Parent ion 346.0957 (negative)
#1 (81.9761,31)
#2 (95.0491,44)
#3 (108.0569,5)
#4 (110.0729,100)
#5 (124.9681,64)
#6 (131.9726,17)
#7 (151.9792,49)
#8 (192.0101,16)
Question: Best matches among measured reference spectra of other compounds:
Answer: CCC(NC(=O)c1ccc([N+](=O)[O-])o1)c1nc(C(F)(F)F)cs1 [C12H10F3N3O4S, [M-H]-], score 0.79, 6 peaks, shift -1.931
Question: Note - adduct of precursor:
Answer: [M-H]-
Question: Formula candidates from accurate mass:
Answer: C13H16F3N5OS (+0.6 ppm), C9H20Cl2FN7O2 (-2.8 ppm), C16H10FN9 (-3.9 ppm), C18H13F4N3 (-4.6 ppm); 78 CHNOPSFCl formulas within 10 ppm
Question: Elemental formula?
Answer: C13H16F3N5OS
Question: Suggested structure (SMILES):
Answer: C(C)C(NC(=O)Nc1cc(C)nn1C)c1nc(C(F)(F)F)cs1
Question: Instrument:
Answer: Bruker timsTOF Pro 2
Question: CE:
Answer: 40 eV
Question: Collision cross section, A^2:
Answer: 182.8
